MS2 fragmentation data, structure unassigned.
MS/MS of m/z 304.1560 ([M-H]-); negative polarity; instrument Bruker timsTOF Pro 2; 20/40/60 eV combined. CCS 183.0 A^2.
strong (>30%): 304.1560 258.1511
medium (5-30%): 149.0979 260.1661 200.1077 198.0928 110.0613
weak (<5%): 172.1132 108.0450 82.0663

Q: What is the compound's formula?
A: C17H23NO4
Q: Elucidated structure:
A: CC(C)OCc1ccc(C(=O)N2CCCCC2C(=O)O)cc1
